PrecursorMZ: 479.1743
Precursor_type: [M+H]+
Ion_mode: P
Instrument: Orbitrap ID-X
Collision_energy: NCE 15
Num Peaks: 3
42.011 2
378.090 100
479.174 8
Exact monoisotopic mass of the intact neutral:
478.1675
Formula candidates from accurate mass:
C25H26N4O4S (-0.9 ppm), C12H25F3N10O5S (-2.5 ppm), C19H37Cl2O7P (+3.4 ppm), C26H22N8S (-3.7 ppm), C15H21F3N10O5 (+4.5 ppm); 160 CHNOPSFCl formulas within 5 ppm
From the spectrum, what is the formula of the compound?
C25H26N4O4S
Main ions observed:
378.090 C20H16N3O3S+
Determine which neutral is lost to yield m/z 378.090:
C5H11NO
Structure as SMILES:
COc1ccc(C)cc1-n1c(SCC(=O)NCC2CCCO2)nc2c([nH]c3ccccc32)c1=O
